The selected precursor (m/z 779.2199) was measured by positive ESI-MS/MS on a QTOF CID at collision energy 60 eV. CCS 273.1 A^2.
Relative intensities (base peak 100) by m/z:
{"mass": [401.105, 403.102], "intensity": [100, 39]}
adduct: [2M+Na]+
formula: C19H20ClFN2O3
